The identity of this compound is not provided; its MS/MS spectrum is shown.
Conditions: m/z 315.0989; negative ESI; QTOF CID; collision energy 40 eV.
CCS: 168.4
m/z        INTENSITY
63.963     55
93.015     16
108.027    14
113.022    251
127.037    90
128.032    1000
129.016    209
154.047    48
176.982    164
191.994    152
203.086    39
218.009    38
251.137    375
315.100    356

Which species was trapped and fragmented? [M-H]-. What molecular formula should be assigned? C14H18F2N2O2S. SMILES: O=S(=O)(NC1CCN2CCCCC12)c1cc(F)cc(F)c1.
